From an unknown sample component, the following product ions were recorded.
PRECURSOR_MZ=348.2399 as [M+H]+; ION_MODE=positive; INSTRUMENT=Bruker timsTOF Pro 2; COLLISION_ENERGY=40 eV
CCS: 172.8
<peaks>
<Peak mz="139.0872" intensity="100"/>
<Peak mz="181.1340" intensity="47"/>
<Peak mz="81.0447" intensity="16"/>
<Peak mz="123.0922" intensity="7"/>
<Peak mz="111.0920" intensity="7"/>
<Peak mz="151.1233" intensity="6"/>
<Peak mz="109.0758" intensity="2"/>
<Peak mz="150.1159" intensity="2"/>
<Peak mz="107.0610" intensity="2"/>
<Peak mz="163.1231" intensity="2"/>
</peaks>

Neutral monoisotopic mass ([M+H]+): 348.2399 - 1.0073 = 347.2326 Da
Against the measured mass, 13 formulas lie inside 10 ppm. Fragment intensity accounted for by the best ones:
C18H29N5O2 +1.4 ppm, 100%
C15H30FN5O3 -1.9 ppm, 98%
C16H34N3O3P -3.3 ppm, 98%
Formula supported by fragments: C18H29N5O2, +1.4 ppm, RDBE 7.
Fragment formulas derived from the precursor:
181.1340 C10H17N2O+, loss of C8H13N3O
139.0872 C7H11N2O+, loss of C11H19N3O
123.0922 C7H11N2+, loss of C11H19N3O2
111.0920 C6H11N2+, loss of C12H19N3O2
81.0447 C4H5N2+, loss of C14H25N3O2
These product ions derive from C1(c2c(C)nn(C)c2C)OCCC1CNCc1cnn(CCOC)c1, molecular formula C18H29N5O2.
